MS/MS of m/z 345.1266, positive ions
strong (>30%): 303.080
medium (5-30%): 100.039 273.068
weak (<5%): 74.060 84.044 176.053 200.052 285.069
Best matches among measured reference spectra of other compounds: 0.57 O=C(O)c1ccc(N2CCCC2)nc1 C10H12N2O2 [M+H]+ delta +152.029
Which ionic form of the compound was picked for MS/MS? [M+H]+
Possible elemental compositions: C10H16N8O6 (+0.1 ppm), C18H20N2O3S (-0.4 ppm), C12H19F3N2O6 (-0.6 ppm), C8H16ClF3N10 (-2.0 ppm), C20H21ClO3 (+4.1 ppm); 39 CHNOPSFCl formulas within 5 ppm
Which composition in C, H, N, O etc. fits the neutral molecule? C18H20N2O3S
From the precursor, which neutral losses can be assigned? C3H6 (propene) to 303.080
In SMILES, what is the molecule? CC(C)OCC1C(=O)N(c2cccc(-c3cccs3)c2)C(=O)N1C
Instrument: Orbitrap ID-X
Energy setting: NCE 20
